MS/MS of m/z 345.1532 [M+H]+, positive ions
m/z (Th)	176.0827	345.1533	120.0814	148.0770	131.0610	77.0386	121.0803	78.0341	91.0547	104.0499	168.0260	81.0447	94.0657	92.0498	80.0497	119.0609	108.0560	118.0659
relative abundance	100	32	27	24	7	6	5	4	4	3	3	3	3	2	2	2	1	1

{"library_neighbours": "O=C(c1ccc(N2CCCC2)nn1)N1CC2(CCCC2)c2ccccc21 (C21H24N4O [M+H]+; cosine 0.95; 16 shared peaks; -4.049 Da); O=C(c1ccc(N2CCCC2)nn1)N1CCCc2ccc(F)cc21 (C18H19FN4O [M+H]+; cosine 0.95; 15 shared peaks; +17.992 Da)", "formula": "C18H18F2N4O", "fragments": "176.0827 C9H10N3O+; 91.0547 C7H7+; 77.0386 C6H5+", "smiles": "O=C(c1ccc(N2CCCC2)nn1)N1CCCc2cc(F)c(F)cc21", "instrument": "Bruker timsTOF Pro 2", "collision_energy": "20/40/60 eV combined", "ccs": "180.7"}
